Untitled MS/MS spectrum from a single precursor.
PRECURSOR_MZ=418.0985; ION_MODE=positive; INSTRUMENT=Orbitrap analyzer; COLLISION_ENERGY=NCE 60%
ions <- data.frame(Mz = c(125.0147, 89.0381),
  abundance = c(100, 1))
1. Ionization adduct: [M+H]+
2. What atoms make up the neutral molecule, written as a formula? C20H20ClN3O3S
3. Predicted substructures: amide, methoxy, thioether, benzene ring, imidazole, aryl chloride
4. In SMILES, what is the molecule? c1(Cl)ccc(Cn2ccnc2SCC(=O)Nc2ccc(OC)cc2OC)cc1
